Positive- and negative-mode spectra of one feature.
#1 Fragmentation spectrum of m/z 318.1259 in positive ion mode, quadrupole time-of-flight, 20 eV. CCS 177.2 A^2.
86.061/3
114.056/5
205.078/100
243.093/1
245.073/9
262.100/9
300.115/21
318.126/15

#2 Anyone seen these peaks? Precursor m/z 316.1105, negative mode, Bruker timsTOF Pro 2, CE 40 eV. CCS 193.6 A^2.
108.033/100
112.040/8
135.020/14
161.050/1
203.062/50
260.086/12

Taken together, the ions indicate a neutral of 317.1186 from 318.1259 as [M+H]+; 317.1178 from 316.1105 as [M-H]-.
Question: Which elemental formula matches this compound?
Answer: C16H16FN3O3
Question: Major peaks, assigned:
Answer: from the [M+H]+ precursor, 300.115 C16H15FN3O2+; 262.100 C13H13FN3O2+; 245.073 C13H10FN2O2+; 205.078 C11H10FN2O+; 114.056 C5H8NO2+
Question: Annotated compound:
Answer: N-({[5-(4-fluorophenoxy)pyridin-2-yl]carbamoyl}methyl)propanamide
Question: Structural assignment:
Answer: CCC(=O)NCC(=O)Nc1ccc(Oc2ccc(F)cc2)cn1
